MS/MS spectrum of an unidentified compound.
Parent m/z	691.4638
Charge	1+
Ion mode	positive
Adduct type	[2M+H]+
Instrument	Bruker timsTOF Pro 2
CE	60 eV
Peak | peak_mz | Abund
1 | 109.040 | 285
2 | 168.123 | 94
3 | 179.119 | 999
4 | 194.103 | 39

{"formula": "C17H27N7O", "smiles": "c1nn(C(CC)CC)c(C)c1C(=O)N1CCC(c2nnc(N)[nH]2)CC1"}
